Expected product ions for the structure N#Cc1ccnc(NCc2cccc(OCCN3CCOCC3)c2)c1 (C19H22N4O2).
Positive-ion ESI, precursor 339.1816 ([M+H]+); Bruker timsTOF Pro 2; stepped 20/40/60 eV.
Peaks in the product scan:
m/z 70.065/8[C4H8N+] 84.081/9[C5H10N+] 85.052/5 86.060/4[C4H8NO+] 87.067/3 98.061/4[C5H8NO+] 105.070/4[C8H9+] 112.076/37[C6H10NO+] 114.092/43[C6H12NO+] 133.065/4[C9H9O+] 135.081/3[C9H11O+] 220.134/55[C13H18NO2+] 339.182/100[C19H23N4O2+].
